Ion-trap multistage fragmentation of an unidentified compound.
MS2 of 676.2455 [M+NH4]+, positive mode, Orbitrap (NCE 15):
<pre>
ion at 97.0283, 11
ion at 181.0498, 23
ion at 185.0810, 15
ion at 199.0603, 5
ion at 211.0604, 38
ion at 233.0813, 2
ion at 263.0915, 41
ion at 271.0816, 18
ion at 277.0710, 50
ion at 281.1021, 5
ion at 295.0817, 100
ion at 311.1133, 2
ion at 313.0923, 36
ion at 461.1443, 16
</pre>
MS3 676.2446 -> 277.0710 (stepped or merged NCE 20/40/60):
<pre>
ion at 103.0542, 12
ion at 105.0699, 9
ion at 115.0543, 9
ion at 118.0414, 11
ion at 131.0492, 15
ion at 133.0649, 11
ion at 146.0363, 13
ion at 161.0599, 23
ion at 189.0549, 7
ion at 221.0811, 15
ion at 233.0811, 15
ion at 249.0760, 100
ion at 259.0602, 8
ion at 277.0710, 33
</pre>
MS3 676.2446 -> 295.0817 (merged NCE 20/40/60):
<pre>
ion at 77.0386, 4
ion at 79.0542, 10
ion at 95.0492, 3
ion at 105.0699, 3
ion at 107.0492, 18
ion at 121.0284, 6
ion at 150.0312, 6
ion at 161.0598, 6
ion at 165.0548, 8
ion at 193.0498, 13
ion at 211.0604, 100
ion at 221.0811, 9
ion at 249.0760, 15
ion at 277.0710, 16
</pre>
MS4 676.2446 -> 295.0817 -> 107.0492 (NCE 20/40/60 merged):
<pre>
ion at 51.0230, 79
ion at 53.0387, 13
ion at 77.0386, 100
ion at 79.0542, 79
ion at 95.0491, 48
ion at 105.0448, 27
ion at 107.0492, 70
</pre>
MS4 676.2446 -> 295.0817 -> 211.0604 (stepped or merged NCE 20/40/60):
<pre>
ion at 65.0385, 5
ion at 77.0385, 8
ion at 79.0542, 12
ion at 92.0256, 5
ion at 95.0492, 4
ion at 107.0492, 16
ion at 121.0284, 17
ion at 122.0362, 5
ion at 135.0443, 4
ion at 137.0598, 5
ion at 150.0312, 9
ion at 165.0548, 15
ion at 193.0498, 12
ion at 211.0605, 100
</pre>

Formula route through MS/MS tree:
C29H42NO17+ -(C15H29NO11)-> C14H13O6+
C29H42NO17+ -(C15H27NO10)-> C14H15O7+ -(C7H8O6)-> C7H7O+
C29H42NO17+ -(C15H27NO10)-> C14H15O7+ -(C4H4O2)-> C10H11O5+
FORMULA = C29H38O17
CLASS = Tannins / Hydrolyzable tannins
SMILES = COc1cc(C(=O)OCC2(O)COC(OCC3OC(Oc4c(OC)cc(CO)cc4OC)C(O)C(O)C3O)C2O)cc(OC)c1O
